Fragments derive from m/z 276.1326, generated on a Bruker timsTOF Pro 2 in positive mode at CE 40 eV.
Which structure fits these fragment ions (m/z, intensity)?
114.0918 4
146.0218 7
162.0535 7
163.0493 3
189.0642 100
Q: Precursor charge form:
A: [M+H]+
Q: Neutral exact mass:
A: 275.1245
Q: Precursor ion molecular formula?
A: C12H17F3N3O+
Q: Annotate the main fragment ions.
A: 189.0642 C8H8F3N2+; 163.0493 C6H6F3N2+; 146.0218 C6H3F3N+; 114.0918 C6H12NO+
Q: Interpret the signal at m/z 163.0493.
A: C6H6F3N2+
Q: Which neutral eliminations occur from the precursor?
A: C4H9NO (morpholine) to 189.0642
Q: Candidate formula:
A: C12H16F3N3O
Q: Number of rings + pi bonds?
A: 5
Q: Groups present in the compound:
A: tertiary amine, pyridine, morpholine, trifluoromethyl
Q: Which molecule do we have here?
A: N-[2-(morpholin-4-yl)ethyl]-5-(trifluoromethyl)pyridin-2-amine
Q: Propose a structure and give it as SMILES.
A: FC(F)(F)c1ccc(NCCN2CCOCC2)nc1
